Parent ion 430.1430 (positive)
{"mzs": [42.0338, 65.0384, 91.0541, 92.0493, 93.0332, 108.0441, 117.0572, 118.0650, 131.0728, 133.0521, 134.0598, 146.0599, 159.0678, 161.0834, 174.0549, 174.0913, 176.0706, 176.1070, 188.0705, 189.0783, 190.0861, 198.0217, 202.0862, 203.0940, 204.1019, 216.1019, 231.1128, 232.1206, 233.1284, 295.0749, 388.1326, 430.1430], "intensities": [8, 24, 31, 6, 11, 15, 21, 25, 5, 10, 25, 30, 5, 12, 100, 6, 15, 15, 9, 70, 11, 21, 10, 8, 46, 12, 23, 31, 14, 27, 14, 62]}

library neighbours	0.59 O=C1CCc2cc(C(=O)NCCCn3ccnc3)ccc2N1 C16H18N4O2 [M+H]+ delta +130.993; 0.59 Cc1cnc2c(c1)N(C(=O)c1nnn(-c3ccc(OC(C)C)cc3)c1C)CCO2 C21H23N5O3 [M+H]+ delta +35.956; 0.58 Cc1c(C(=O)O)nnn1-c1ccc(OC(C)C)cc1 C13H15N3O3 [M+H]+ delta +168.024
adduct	[M+H]+
candidate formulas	C21H23N3O5S (-0.3 ppm), C24H19F4NO2 (+1.2 ppm), C16H23F4N3O4S (+2.8 ppm), C22H19N7OS (-3.4 ppm), C13H27F3NO9P (-4.3 ppm); 102 CHNOPSFCl formulas within 5 ppm
formula	C21H23N3O5S
groups	amide; lactam; methoxy; sulfonamide; benzene ring; pyrrolidine
smiles	COc1ccc2c(c1)C1(CCN(S(=O)(=O)c3ccc(NC(C)=O)cc3)C1)C(=O)N2C
name	N-[4-({5-METHOXY-1-METHYL-2-OXO-1,2-DIHYDROSPIRO[INDOLE-3,3'-PYRROLIDIN]-1'-YL}SULFONYL)PHENYL]ACETAMIDE
instrument	Orbitrap ID-X, MSn scans merged into one pseudo-MS2
collision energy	stepped or merged NCE 20/30/40/60
